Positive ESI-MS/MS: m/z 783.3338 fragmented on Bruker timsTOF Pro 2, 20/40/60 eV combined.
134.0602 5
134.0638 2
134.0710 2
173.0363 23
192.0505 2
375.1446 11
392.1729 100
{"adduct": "[2M+H]+", "formula": "C21H21N5O3", "precursor_ion": "C42H43N10O6+", "rdbe": "14", "smiles": "NC(=O)c1ccc(CN2CCN(C(=O)c3ccc(-c4ncon4)cc3)CC2)cc1", "name": "4-({4-[4-(1,2,4-oxadiazol-3-yl)benzoyl]piperazin-1-yl}methyl)benzamide"}
